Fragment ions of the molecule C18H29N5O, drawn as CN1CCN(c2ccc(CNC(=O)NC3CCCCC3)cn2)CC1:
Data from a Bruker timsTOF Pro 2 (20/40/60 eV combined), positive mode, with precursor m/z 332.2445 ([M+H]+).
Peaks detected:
- S [above 30% of base peak]: 176.0830 / 190.1349 / 332.2451
- M [5-30%]: 178.1348 / 275.1877 / 134.0847 / 133.0771 / 202.0984
- W [below 5%]: 121.0772 / 150.1037 / 233.1406 / 133.0406
